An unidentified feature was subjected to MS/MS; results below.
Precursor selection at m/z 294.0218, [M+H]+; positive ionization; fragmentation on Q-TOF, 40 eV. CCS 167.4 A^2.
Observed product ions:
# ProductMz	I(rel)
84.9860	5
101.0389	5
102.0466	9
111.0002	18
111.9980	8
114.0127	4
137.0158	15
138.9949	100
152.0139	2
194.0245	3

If [M+H]+ is correct, the neutral compound is 294.0218 - 1.0073 = 293.0145 Da.
Taking C11H8ClN5OS from the 54 candidates at 10 ppm (+2.4 ppm error, RDBE 10).
Reading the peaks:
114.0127 C3H4N3S+, loss of C8H5ClN2O
111.0002 C6H4Cl+, loss of C5H5N5OS
84.9860 C2HN2S+, loss of C9H8ClN3O
The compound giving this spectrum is 2-(4-chlorophenyl)-5-[(4H-1,2,4-triazol-3-ylsulfanyl)methyl]-1,3,4-oxadiazole, C11H8ClN5OS, SMILES Clc1ccc(-c2nnc(CSc3nnc[nH]3)o2)cc1.
